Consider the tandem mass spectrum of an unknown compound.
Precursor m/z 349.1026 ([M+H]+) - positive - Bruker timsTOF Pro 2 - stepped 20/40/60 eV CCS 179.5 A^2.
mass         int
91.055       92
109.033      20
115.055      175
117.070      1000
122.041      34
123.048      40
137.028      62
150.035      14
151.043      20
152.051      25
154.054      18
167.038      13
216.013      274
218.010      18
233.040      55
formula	C17H17FN2O3S
smiles	CS(=O)(=O)Nc1ccc(F)cc1C(=O)NC1CCc2ccccc21
name	N-[(1R)-2,3-dihydro-1H-inden-1-yl]-5-fluoro-2-methanesulfonamidobenzamide
